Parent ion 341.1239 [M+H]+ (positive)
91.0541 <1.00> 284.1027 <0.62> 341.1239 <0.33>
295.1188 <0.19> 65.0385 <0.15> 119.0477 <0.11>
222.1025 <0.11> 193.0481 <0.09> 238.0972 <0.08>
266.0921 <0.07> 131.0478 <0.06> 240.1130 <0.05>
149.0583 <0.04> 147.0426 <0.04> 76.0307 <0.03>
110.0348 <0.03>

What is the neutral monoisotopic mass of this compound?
340.1172
State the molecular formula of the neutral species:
C17H16N4O4
Write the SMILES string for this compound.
O=C(O)CNC(=O)c1c(=O)cc(CCc2ccccc2)n2[nH]cnc12
Identity:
Enarodustat
Instrument:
Orbitrap ID-X, MSn scans merged into one pseudo-MS2
Energy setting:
merged NCE 20/30/40/60
